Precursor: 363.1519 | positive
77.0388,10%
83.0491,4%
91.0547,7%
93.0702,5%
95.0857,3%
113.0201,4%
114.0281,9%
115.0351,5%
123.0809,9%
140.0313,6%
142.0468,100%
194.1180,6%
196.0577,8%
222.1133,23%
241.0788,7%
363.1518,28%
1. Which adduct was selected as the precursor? [M+H]+
2. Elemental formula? C19H20F2N2O3
3. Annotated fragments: 241.0788 C11H11F2N2O2+, 222.1133 C12H16NO3+, 196.0577 C10H8F2NO+, 142.0468 C7H6F2N+, 123.0809 C8H11O+, 114.0281 C6H4F2+, 91.0547 C7H7+, 77.0388 C6H5+
4. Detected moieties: amide; lactam; benzene ring; aryl fluoride; alkyne
5. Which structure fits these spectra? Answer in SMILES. C#CC(NC(=O)C1CC(=O)N(c2ccc(F)c(F)c2)C1)C1CCOCC1
6. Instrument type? Bruker timsTOF Pro 2
7. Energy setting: stepped 20/40/60 eV
8. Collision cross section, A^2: 190.5
